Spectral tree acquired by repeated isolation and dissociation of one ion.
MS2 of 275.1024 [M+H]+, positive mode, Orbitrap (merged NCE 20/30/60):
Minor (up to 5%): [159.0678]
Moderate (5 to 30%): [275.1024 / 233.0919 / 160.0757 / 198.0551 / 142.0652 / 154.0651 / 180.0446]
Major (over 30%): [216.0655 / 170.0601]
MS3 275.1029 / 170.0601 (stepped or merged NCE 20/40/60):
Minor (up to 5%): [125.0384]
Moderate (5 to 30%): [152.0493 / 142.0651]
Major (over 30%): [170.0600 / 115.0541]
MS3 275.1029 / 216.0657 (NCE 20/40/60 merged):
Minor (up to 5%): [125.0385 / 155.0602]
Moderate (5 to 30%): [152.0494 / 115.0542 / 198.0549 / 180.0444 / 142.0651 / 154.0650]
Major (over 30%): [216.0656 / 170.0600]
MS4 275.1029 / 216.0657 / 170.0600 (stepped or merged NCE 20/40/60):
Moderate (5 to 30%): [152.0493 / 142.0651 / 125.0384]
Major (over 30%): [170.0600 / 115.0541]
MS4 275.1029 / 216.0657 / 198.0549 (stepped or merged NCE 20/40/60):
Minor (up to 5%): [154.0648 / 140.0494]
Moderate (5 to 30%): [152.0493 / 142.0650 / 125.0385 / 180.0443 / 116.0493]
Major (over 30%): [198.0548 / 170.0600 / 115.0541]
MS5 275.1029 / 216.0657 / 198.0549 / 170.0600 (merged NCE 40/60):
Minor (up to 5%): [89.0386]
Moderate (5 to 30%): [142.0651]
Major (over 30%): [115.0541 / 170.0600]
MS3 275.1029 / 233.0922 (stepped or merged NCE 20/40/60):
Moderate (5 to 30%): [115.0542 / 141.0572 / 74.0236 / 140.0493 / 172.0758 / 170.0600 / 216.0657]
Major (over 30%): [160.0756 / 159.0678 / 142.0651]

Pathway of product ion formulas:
C14H15N2O4+, minus C3H7NO3 gives C11H8NO+
C14H15N2O4+, minus C2H5NO gives C12H10NO3+, minus CH2O2 gives C11H8NO+
C14H15N2O4+, minus C2H5NO gives C12H10NO3+, minus H2O gives C12H8NO2+, minus CO gives C11H8NO+
C14H15N2O4+, minus C2H2O gives C12H13N2O3+
Which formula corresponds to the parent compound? C14H14N2O4
SMILES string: CC(=O)NC(Cc1cc(=O)[nH]c2ccccc12)C(=O)O
Proper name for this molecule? 2-acetylamino-3-(2-quinolon-4-yl)propionic acid
